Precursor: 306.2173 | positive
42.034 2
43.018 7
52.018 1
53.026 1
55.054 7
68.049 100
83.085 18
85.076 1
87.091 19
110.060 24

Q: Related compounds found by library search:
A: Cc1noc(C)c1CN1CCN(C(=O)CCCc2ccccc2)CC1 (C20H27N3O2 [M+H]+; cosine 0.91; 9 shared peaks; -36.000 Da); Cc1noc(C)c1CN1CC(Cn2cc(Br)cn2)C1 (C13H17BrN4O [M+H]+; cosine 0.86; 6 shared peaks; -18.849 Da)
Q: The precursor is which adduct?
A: [M+H]+
Q: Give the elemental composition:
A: C17H27N3O2
Q: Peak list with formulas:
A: 110.060 C6H8NO+, 87.091 C4H11N2+, 68.049 C4H6N+
Q: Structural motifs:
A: amide; tertiary amine; piperazine
Q: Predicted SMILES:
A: Cc1noc(C)c1CN1CCN(C(=O)C2CCCCC2)CC1
Q: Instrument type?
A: Orbitrap ID-X
Q: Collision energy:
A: NCE 60
